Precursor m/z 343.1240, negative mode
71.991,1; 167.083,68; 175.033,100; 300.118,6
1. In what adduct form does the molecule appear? [M-H]-
2. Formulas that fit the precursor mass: C17H20N4O2S (+1.7 ppm), C12H20F4N4OS (+5.5 ppm), C19H18F2N2O2 (-6.9 ppm); 72 CHNOPSFCl formulas within 10 ppm
3. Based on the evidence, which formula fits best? C17H20N4O2S
4. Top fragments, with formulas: 300.118 C16H18N3OS-, 175.033 C9H7N2S-, 167.083 C8H11N2O2-
5. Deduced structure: NC(=O)C1CCCCC1NC(=O)Nc1nc(-c2ccccc2)cs1
6. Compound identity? 2-{[(4-phenyl-1,3-thiazol-2-yl)carbamoyl]amino}cyclohexane-1-carboxamide
7. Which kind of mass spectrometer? Bruker timsTOF Pro 2
8. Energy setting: stepped 20/40/60 eV
9. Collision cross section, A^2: 198.4
